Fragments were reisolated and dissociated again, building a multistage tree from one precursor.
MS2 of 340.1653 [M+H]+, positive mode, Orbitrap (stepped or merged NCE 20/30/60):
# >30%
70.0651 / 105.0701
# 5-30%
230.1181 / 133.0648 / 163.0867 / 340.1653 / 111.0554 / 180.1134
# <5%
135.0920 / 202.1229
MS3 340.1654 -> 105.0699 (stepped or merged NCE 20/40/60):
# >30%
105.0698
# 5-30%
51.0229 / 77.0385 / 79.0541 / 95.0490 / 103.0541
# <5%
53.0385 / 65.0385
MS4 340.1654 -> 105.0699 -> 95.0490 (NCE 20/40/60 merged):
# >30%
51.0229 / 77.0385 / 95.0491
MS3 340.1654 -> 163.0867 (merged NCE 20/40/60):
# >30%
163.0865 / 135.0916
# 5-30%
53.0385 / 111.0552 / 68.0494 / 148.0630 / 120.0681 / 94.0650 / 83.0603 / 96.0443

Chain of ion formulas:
C19H22N3O3+ -(C11H13N3O3)-> C8H9+
C19H22N3O3+ -(C10H11NO2)-> C9H11N2O+
Formula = C19H21N3O3
Smiles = Cc1ccc(OC2CCN(C(=O)C3Cc4ccccc4CO3)C2)nn1
